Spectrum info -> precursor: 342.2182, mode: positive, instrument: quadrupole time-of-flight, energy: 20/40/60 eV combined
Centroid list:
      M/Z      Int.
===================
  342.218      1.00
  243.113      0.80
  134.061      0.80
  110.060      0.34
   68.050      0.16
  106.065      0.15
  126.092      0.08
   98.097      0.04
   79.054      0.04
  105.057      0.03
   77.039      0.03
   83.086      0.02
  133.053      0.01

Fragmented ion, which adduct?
[M+H]+
Composition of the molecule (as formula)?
C20H27N3O2
Structure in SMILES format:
Cc1cc(C(=O)N2CCCCC2C)ccc1NCc1c(C)noc1C
